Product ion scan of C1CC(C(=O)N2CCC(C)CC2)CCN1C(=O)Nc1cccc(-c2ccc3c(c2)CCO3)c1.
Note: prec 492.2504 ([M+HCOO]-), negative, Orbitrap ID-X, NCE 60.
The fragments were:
41.9981 8
44.9977 100
110.0606 15
210.0916 10
236.0709 33
